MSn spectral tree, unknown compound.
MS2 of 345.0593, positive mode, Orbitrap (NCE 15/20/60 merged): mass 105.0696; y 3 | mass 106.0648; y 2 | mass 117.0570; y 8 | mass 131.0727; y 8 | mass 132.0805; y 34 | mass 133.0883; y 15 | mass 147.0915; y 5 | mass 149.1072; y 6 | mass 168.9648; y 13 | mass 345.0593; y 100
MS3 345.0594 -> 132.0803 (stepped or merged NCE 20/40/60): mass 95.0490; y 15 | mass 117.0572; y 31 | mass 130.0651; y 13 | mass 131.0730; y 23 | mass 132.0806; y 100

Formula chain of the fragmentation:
C17H18BrN2O+ -(C8H8BrNO)-> C9H10N+
Q: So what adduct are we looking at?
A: [M+H]+
Q: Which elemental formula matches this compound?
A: C17H17BrN2O
Q: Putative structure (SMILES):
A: O=C(Cc1ccc(Br)cc1)NCc1ccc(C2CC2)nc1
Q: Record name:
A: 2-(4-bromophenyl)-N-[(6-cyclopropylpyridin-3-yl)methyl]acetamide
